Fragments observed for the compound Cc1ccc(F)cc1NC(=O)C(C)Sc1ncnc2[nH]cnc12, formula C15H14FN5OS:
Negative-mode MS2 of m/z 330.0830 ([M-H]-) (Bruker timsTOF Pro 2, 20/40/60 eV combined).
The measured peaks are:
92.0261 = 18.0, 117.0210 = 21.5 = C5HN4-, 119.0364 = 3.9 = C5H3N4-, 123.9981 = 8.3, 124.0570 = 5.4 = C7H7FN-, 145.0517 = 3.2, 150.0012 = 20.4, 151.0083 = 100.0 = C5H3N4S-, 177.0241 = 9.2 = C7H5N4S-, 205.0191 = 72.4 = C8H5N4OS-, 242.0849 = 56.3, 330.0835 = 64.8 = C15H13FN5OS-
Collision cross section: 172.7
